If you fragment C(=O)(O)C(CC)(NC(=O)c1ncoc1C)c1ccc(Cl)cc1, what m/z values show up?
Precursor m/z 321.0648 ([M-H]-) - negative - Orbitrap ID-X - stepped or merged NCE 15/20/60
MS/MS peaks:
(41.9981,6) <CNO->
(52.0188,4) <C3H2N->
(54.0345,3) <C3H4N->
(82.0294,9) <C4H4NO->
(124.0274,4) <C5H4N2O2->
(194.0371,4) <C10H9ClNO->
(196.0529,5) <C10H11ClNO->
(249.0795,6) <C13H14ClN2O->
(277.0740,100) <C14H14ClN2O2->
